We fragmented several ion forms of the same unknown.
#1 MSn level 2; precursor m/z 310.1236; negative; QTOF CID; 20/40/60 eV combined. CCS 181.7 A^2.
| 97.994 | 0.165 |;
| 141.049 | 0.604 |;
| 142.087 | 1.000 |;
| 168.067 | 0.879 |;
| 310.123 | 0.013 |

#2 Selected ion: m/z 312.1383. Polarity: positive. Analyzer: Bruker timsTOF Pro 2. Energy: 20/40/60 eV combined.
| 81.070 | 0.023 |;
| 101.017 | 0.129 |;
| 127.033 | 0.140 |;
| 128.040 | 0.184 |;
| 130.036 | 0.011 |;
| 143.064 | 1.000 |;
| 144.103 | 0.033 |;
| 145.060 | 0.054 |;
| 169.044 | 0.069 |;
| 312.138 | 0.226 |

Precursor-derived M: 311.1309 from 310.1236 as [M-H]-; 311.1310 from 312.1383 as [M+H]+.
1. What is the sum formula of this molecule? C14H21N3O3S
2. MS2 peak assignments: from the [M-H]- precursor, 168.067 C8H10NO3-, 142.087 C7H12NO2-, 141.049 C6H9N2S-, 97.994 C3H2N2S-
3. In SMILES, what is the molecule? CC(C)c1cnc(NC(=O)NC2CCC(C(=O)O)CC2)s1
